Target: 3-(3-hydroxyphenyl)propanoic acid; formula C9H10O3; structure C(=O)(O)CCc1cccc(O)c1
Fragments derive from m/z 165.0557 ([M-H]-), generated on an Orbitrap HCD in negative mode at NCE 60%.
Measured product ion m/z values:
dominant (>30%) | 106.0419 [C7H6O-] / 119.0498 [C8H7O-] / 121.0291
intermediate (5-30%) | 41.0028 [C2HO-] / 92.0262 [C6H4O-] / 44.9977 [CHO2-]
